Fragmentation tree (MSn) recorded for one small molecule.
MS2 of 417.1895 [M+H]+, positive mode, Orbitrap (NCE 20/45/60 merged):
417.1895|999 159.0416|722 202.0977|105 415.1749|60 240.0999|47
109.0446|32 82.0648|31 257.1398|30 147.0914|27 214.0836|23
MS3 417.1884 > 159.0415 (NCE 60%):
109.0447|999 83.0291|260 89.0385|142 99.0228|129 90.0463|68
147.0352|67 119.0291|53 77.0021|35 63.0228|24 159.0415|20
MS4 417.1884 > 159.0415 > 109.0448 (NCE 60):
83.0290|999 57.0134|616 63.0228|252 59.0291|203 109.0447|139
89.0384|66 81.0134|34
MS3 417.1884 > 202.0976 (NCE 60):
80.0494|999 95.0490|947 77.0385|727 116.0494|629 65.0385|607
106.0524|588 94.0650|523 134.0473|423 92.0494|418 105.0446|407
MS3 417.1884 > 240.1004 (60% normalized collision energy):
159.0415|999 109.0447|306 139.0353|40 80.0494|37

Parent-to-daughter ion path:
C22H24F3N4O+ -(C14H18N4O)-> C8H6F3+ -(CF2)-> C7H6F+
C22H24F3N4O+ -(C11H12F3N)-> C11H12N3O+
C22H24F3N4O+ -(C9H11N3O)-> C13H13F3N+
1. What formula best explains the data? C22H23F3N4O
2. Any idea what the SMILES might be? Cn1nc(C2CCN(Cc3cccc(C(F)(F)F)c3)CC2)n(-c2ccccc2)c1=O
